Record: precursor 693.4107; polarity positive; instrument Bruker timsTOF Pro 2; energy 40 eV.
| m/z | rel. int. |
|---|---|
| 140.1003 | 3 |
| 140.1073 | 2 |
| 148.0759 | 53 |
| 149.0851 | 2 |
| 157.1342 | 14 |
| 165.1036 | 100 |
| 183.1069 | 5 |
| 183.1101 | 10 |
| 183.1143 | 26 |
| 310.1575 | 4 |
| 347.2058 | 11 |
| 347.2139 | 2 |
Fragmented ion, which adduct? [2M+H]+. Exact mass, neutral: 346.2005. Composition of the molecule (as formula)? C18H26N4O3. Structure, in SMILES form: CNC(=O)C1CCC(NC(=O)NCc2ccc(CC(N)=O)cc2)CC1.
